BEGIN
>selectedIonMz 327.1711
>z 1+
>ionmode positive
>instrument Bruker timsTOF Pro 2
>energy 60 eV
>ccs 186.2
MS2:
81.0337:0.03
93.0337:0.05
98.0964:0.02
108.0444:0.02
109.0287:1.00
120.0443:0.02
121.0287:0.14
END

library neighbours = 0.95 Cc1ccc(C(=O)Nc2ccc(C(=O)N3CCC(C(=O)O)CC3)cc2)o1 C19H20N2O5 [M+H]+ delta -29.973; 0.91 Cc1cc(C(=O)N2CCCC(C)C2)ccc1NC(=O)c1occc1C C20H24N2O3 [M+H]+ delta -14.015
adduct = [M+H]+
candidate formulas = C19H22N2O3 (+2.4 ppm), C15H26F3O2P (+4.8 ppm), C14H22F4N2O2 (+6.4 ppm), C12H19FN8O2 (+7.1 ppm), C16H23F5O (-9.5 ppm); 40 CHNOPSFCl formulas within 10 ppm
formula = C19H22N2O3
fragments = 109.0287 C6H5O2+, 93.0337 C6H5O+, 81.0337 C5H5O+
smiles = O=C(Nc1ccc(C(=O)N2CCCCCC2)cc1)c1occc1C
